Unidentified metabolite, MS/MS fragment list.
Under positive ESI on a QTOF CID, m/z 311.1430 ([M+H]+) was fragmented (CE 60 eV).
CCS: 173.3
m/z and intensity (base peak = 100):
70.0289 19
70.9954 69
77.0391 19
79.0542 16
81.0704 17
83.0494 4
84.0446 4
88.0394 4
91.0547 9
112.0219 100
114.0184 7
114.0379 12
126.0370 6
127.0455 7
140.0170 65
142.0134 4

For [M+H]+ the neutral molecule weighs 311.1430 - 1.0073 = 310.1357.
Neutral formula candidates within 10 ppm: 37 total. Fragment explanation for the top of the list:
C15H22N2O3S +2.0 ppm, 95%
C9H23N6O2PS +5.3 ppm, 95%
C8H19FN8O2S +6.9 ppm, 95%
C10H20F2N6OS -9.7 ppm, 95%
C13H21F3N2OS +9.8 ppm, 95%
Tied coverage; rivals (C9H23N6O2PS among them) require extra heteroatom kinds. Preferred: C15H22N2O3S, +2.0 ppm, RDBE 6.
Fragment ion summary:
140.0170 C6H6NOS+, loss of C9H17NO2
114.0379 C5H8NS+, loss of C10H15NO3
112.0219 C5H6NS+, loss of C10H17NO3
91.0547 C7H7+, loss of C8H16N2O3S
88.0394 C3H6NO2+, loss of C12H17NOS
81.0704 C6H9+, loss of C9H14N2O3S
79.0542 C6H7+, loss of C9H16N2O3S
77.0391 C6H5+, loss of C9H18N2O3S
70.0289 C3H4NO+, loss of C12H19NO2S
Record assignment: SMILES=Cc1nc(C)c(C(=O)N2CCOCC3(CCOCC3)C2)s1; formula=C15H22N2O3S
